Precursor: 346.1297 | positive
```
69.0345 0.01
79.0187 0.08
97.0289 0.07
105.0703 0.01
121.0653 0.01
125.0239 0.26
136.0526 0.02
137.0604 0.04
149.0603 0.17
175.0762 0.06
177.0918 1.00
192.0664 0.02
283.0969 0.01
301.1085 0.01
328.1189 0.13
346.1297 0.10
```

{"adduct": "[M+H]+", "candidate_formulas": "C18H19NO6 (+3.4 ppm), C13H19F4NO5 (+7.2 ppm), C12H28NO4PS2 (+7.8 ppm); 62 CHNOPSFCl formulas within 10 ppm", "formula": "C18H19NO6", "neutral_losses": "H2O (water) to 328.1189", "rdbe": "10", "name": "5-{[2-(2,3-dihydro-1,4-benzodioxin-6-yl)-2-methylpropanamido]methyl}furan-2-carboxylic acid", "smiles": "CC(C)(C(=O)NCc1ccc(C(=O)O)o1)c1ccc2c(c1)OCCO2", "instrument": "Bruker timsTOF Pro 2", "collision_energy": "20/40/60 eV combined", "ccs": "182.1"}
